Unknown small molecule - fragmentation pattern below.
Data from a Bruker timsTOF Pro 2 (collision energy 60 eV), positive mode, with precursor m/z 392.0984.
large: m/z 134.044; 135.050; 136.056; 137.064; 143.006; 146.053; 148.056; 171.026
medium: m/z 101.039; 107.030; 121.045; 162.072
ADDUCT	[M+H]+
FORMULA	C19H16ClF2N3O2
SMILES	C(=O)(NCc1cc(C#N)ccc1F)N1CCOC(c2ccc(F)c(Cl)c2)C1
